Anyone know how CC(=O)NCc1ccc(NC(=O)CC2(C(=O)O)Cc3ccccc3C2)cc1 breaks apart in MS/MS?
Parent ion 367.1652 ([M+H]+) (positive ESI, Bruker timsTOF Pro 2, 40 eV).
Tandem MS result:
106.0651;1000|129.0708;378|130.0732;307|182.0701;27|262.1211;270|278.1183;194
CCS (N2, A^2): 195.3
